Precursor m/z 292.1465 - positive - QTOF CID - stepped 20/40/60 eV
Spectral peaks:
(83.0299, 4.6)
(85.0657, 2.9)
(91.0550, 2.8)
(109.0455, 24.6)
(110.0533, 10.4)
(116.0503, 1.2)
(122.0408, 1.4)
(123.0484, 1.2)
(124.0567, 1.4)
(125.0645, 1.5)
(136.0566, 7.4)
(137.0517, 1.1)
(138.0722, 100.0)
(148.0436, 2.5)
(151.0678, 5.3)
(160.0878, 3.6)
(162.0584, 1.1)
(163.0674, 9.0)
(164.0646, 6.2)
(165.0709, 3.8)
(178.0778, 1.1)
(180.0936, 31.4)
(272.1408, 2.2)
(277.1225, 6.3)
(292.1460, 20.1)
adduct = [M+H]+
formula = C15H18FN3O2
smiles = Cc1cc(F)cc(NCc2noc(C3CCOCC3)n2)c1
